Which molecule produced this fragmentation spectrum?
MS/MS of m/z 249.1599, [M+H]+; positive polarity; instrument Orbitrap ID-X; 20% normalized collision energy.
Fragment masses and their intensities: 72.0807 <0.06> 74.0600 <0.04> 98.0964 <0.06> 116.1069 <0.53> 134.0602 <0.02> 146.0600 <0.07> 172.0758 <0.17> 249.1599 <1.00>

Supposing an [M+H]+ ion, M works out to 249.1599 - 1.0073 = 248.1526 Da.
With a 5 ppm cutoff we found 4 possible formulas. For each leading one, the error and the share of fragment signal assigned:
C14H20N2O2 +0.6 ppm, 82%
C7H20N8S -2.2 ppm, 13%
C11H21FN2O3 -4.0 ppm, 73%
C9H21ClN6 +4.0 ppm, 15%
Best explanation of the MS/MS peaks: C14H20N2O2 (+0.6 ppm, RDBE 6).
Product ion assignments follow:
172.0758 C11H10NO+, loss of C3H11NO
146.0600 C9H8NO+, loss of C5H13NO
116.1069 C6H14NO+, loss of C8H7NO
98.0964 C6H12N+, loss of C8H9NO2
74.0600 C3H8NO+, loss of C11H13NO
72.0807 C4H10N+, loss of C10H11NO2
Possible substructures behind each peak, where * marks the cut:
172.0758 *CC(*)COc1cccc2[nH]ccc12
146.0600 *COc1cccc2[nH]ccc12
116.1069 *CC(O)CNC(C)C
98.0964 *CC(*)CNC(C)C
Hit: pindolol, C14H20N2O2, CC(C)NCC(O)COc1cccc2[nH]ccc12
What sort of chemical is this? Indoles
